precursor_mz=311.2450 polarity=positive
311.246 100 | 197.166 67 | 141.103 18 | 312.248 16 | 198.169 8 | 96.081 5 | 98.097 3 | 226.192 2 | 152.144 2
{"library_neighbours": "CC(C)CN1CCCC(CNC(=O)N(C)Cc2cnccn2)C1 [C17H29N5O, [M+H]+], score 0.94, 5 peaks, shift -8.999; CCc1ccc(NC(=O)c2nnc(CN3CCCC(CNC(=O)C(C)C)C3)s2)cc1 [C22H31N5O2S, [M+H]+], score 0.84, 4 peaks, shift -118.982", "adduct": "[M+H]+", "neutral_mass": "310.2369", "candidate_formulas": "C9H30N10S (+0.5 ppm), C13H31FN4O3 (-1.0 ppm), C16H30N4O2 (+2.7 ppm), C11H31ClN8 (+5.5 ppm), C11H28F2N8 (-8.9 ppm); 6 CHNOPSFCl formulas within 10 ppm", "formula": "C16H30N4O2", "precursor_ion": "C16H31N4O2+", "fragments": "197.166 C11H21N2O+; 141.103 C7H13N2O+; 98.097 C6H12N+; 96.081 C6H10N+", "groups": "lactam, tertiary amine, urea, piperidine", "smiles": "CCN1CN(C(=O)NCC2CCCN(CC(C)C)C2)CC1=O", "name": "3-ethyl-N-{[1-(2-methylpropyl)piperidin-3-yl]methyl}-4-oxoimidazolidine-1-carboxamide", "instrument": "Bruker timsTOF Pro 2", "collision_energy": "stepped 20/40/60 eV", "ccs": "183.2"}
